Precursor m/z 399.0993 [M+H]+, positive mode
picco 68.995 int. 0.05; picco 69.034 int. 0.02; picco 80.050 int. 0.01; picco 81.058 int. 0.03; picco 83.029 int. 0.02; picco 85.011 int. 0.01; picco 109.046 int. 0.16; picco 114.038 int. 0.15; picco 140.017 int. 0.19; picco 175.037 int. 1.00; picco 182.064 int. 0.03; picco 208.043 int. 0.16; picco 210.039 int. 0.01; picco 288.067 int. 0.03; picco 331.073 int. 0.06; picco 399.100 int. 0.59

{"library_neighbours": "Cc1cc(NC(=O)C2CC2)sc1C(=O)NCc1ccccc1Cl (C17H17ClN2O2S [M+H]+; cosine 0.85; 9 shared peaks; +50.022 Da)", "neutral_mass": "398.0912", "formula": "C18H17F3N2O3S", "rdbe": "10", "smiles": "Cc1cc(NC(=O)C2CC2)sc1C(=O)NCc1ccc(OC(F)(F)F)cc1", "instrument": "Bruker timsTOF Pro 2", "collision_energy": "20/40/60 eV combined", "ccs": "197.0"}
